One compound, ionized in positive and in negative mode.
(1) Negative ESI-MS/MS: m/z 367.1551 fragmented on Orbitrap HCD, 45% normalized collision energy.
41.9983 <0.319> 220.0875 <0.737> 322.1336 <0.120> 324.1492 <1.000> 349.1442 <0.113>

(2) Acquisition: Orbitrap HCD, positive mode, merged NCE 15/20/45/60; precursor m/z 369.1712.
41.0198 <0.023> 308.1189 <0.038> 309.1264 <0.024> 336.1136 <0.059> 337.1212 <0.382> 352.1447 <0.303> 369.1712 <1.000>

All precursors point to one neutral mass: 368.1624 from 367.1551 as [M-H]-, 368.1639 from 369.1712 as [M+H]+.
Q: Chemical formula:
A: C23H20N4O
Q: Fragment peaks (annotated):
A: from the [M-H]- precursor, 349.1442 C23H17N4-; 324.1492 C22H18N3-; 322.1336 C22H16N3-; 220.0875 C14H10N3-; 41.9983 CNO-
Q: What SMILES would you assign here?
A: Cc1ccc(Nc2c(C(N)=O)cnc3cc(-c4ccncc4)ccc23)cc1C
Q: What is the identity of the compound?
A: cFMS Receptor Inhibitor II
